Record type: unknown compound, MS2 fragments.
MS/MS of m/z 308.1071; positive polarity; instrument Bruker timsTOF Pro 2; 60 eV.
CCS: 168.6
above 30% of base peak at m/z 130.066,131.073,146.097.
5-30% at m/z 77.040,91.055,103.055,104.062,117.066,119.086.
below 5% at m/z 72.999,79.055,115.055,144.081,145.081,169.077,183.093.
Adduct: [M+H]+
Neutral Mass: 307.0991
Precursor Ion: C14H18N3O3S+
Fragments: 146.097 C10H12N+; 131.073 C9H9N+; 130.066 C9H8N+; 119.086 C9H11+; 91.055 C7H7+
Formula: C14H17N3O3S
Rdbe: 8
Smiles: Cc1cc2c(cc1C)N(S(=O)(=O)c1c(N)noc1C)CC2
Name: 4-[(5,6-dimethyl-2,3-dihydro-1H-indol-1-yl)sulfonyl]-5-methyl-1,2-oxazol-3-amine
